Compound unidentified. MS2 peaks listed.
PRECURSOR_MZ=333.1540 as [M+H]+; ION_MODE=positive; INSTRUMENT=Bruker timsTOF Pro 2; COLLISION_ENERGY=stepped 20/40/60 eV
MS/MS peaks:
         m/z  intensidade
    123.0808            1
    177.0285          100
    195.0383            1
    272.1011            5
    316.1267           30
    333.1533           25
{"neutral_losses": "H3N (ammonia) to 316.1267", "formula": "C14H19F3N4O2", "groups": "amide; pyrazole; trifluoromethyl", "smiles": "Cn1nc(C(=O)N2CCCC(CC(N)=O)CC2)cc1C(F)(F)F"}
